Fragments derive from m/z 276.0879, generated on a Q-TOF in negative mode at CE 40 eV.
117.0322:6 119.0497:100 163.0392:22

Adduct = [M-H]-
Formula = C14H15NO5
Fragments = 119.0497 C8H7O-, 117.0322 C8H5O-
Smiles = O=C(O)C1COCCN1C(=O)C1Cc2ccccc2O1
